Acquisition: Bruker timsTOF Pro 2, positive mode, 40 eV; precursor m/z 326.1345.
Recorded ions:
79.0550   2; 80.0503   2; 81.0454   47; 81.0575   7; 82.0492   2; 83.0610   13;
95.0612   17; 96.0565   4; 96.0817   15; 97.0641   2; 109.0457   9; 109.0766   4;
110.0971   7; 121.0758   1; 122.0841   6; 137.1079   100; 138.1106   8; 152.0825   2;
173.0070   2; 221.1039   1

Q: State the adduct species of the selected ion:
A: [M+H]+
Q: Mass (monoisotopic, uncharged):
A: 325.1260
Q: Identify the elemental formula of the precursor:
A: C15H21FN3O2S+
Q: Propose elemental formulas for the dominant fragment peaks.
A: 137.1079 C8H13N2+; 109.0457 C7H6F+; 83.0610 C4H7N2+
Q: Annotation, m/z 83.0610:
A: C4H7N2+
Q: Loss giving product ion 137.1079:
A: C7H8FNO2S
Q: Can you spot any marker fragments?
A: 109.0457 = fluorobenzyl
Q: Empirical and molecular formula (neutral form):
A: C15H20FN3O2S
Q: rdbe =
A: 7
Q: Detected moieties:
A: sulfonamide, benzene ring, imidazole, aryl fluoride
Q: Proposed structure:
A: Cc1cc(F)ccc1S(=O)(=O)NCc1nccn1CC(C)C
Q: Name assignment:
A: 4-fluoro-2-methyl-N-{[1-(2-methylpropyl)-1H-imidazol-2-yl]methyl}benzene-1-sulfonamide
